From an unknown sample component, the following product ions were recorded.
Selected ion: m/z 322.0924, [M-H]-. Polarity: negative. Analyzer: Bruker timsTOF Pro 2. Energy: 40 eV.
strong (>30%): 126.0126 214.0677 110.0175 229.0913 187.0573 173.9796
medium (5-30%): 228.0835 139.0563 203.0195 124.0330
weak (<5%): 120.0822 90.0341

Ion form [M-H]-; neutral M computed as 322.0924 + 1.0073 = 323.0997.
Of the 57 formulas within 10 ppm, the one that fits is C16H18FNO3S (+1.7 ppm, RDBE 8).
Key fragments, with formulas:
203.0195 C8H8FO3S-, loss of C8H9N
139.0563 C8H8FO-, loss of C8H9NO2S
124.0330 C7H5FO-, loss of C9H12NO2S
120.0822 C8H10N-, loss of C8H7FO3S
110.0175 C6H3FO-, loss of C10H14NO2S
90.0341 C6H4N-, loss of C10H13FO3S
Each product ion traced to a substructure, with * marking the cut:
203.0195 *S(=O)(=O)c1ccc(F)c(OCC)c1
139.0563 *c1ccc(F)c(OCC)c1
124.0330 *COc1cc(*)ccc1F
120.0822 *Nc1ccccc1CC
Structure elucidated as CCOc1cc(S(=O)(=O)Nc2ccccc2CC)ccc1F; its formula is C16H18FNO3S.
